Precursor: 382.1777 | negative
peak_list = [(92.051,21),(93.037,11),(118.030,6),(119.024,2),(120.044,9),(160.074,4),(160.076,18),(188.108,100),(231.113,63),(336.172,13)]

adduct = [M+HCOO]-
neutral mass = 337.1790
formula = C20H23N3O2
name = 3-{3,4-dihydrospiro[1-benzopyran-2,1'-cyclobutan]-4-yl}-1-[2-(pyridin-4-yl)ethyl]urea
smiles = O=C(NCCc1ccncc1)NC1CC2(CCC2)Oc2ccccc21
instrument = Bruker timsTOF Pro 2
collision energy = 20/40/60 eV combined
ccs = 197.4
